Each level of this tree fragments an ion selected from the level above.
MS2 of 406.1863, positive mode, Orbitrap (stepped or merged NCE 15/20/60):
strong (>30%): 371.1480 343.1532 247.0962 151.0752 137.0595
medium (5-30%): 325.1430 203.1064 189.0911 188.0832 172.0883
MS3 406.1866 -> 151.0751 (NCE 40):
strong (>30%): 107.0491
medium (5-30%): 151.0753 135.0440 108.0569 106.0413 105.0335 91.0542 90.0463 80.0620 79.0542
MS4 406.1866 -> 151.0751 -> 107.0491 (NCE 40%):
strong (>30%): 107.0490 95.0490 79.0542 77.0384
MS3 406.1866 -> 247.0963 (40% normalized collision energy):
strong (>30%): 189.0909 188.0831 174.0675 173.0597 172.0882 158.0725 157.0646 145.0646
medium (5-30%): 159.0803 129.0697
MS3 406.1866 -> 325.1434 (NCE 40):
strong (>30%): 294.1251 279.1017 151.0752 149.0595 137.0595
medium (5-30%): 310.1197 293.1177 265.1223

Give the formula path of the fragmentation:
C21H28NO7+ -(C12H17NO5)-> C9H11O2+ -(C2H4O)-> C7H7O+
C21H28NO7+ -(C7H13NO3)-> C14H15O4+
C21H28NO7+ -(CH7NO3)-> C20H21O4+
{"adduct": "[M+NH4]+", "formula": "C21H24O7", "class": "Lignans, neolignans and related compounds > Furanoid lignans", "name": "Trachelogenin", "smiles": "COc1ccc(CC2COC(=O)C2(O)Cc2ccc(O)c(OC)c2)cc1OC", "reported_from": "Ipomoea cairica, Trachelospermum axillare, Trachelospermum asiaticum, Saussurea salicifolia, among others"}
